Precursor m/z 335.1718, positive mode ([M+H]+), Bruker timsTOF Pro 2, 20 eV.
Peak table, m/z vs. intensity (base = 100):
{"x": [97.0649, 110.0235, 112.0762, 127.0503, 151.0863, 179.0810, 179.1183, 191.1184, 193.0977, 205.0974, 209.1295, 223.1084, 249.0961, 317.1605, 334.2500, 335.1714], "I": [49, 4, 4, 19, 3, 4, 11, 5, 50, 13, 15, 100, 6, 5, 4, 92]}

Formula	C16H22N4O4
Smiles	Cc1cc(C(=O)NC(c2nc(C(C)C)no2)C2CCOCC2)no1
